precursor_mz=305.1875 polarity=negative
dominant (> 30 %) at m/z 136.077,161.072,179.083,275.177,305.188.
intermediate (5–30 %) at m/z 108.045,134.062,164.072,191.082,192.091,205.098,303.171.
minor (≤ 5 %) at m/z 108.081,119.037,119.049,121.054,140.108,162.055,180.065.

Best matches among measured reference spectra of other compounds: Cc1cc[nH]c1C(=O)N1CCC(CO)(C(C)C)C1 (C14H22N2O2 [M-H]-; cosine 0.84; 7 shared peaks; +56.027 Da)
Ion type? [M-H]-
Provide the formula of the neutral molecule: C17H26N2O3
Key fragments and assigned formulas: 275.177 C16H23N2O2-; 179.083 C9H11N2O2-; 161.072 C9H9N2O-; 136.077 C8H10NO-; 134.062 C8H8NO-
Any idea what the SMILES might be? CCCC1(CO)CCN(C(=O)c2cc(C)c(CC)nc2O)C1
Instrument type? Bruker timsTOF Pro 2
Energy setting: 40 eV
Collision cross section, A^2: 180.1
